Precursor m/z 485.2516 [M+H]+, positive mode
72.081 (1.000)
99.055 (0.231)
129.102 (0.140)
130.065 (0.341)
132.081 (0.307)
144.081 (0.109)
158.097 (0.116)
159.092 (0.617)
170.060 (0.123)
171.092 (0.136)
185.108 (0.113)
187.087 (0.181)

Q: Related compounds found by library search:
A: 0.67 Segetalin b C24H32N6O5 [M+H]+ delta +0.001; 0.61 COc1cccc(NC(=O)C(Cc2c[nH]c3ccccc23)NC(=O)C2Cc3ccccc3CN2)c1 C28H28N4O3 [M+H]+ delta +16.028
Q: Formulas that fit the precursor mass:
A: C30H30F2N4 (+1.0 ppm), C24H37F5O2S (+1.8 ppm), C24H32N6O5 (+1.9 ppm), C20H37FN2O10 (+2.3 ppm), C22H43ClFN2O2PS (-2.5 ppm); 91 CHNOPSFCl formulas within 5 ppm
Q: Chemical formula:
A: C24H32N6O5
Q: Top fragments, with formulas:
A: 159.092 C10H11N2+; 130.065 C9H8N+; 72.081 C4H10N+
Q: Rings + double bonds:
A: 12
Q: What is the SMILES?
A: CC1NC(=O)CNC(=O)C(C(C)C)NC(=O)C(C)NC(=O)C(Cc2c[nH]c3ccccc23)NC1=O
Q: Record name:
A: 9-(1H-indol-3-ylmethyl)-6,12-dimethyl-3-propan-2-yl-1,4,7,10,13-pentazacyclopentadecane-2,5,8,11,14-pentone
Q: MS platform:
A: Orbitrap ID-X
Q: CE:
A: NCE 60
